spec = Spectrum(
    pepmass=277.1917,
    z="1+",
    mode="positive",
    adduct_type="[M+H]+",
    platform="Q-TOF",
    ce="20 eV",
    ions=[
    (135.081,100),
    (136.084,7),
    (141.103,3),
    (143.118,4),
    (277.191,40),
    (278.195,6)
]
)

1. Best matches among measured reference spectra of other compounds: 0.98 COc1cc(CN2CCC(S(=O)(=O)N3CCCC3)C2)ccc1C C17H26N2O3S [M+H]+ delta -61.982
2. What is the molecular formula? C16H24N2O2
3. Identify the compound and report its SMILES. COc1cc(CN2CCCC(CC(N)=O)C2)ccc1C
